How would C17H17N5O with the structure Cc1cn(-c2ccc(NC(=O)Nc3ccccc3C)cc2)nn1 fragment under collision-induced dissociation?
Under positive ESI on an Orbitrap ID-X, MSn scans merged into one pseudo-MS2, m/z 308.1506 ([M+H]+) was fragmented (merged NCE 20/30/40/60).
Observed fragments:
Ion m/z	Abundance	Ion
57.045	70
90.034	139	C6H4N+
91.042	60	C6H5N+
106.029	35
119.036	105	C7H5NO+
128.049	35
129.045	37	C8H5N2+
130.052	72	C8H6N2+
130.065	80
131.073	45
133.040	51	C7H5N2O+
145.040	34
158.047	110
175.098	55	C9H11N4+
201.077	999	C10H9N4O+
308.151	320	C17H18N5O+
